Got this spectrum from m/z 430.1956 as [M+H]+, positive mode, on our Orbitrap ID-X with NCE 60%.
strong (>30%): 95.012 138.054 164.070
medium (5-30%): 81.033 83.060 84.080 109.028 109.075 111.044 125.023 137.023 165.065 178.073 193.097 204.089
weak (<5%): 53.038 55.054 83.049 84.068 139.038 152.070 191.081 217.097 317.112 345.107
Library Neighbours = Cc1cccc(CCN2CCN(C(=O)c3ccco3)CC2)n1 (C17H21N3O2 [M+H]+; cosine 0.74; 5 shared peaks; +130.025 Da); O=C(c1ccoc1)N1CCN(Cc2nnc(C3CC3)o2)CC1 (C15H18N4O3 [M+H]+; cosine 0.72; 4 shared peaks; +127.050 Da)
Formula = C22H27N3O6
Rdbe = 11
Groups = amide, tertiary amine, piperidine, piperazine, furan
Smiles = O=C(COc1coc(CN2CCN(C(=O)c3ccco3)CC2)cc1=O)N1CCCCC1
